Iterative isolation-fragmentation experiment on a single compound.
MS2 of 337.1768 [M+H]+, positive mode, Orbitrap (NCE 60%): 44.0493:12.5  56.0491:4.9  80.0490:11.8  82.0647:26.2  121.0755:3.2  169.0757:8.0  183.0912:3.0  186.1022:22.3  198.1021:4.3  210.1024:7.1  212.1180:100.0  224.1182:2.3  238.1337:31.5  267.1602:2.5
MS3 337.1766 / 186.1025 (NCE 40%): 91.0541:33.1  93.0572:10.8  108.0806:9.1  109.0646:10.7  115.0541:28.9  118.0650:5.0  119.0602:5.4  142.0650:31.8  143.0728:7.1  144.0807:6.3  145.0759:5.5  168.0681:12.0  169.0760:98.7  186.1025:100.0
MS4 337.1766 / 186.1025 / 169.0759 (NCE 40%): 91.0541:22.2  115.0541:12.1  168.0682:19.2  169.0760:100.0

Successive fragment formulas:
C18H21N6O+, minus C7H9N3O gives C11H12N3+, minus H3N gives C11H9N2+
Give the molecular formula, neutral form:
C18H20N6O
Structure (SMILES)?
C(c1nnco1)N1CCN(c2ccc(-c3ccccc3C)nn2)CC1
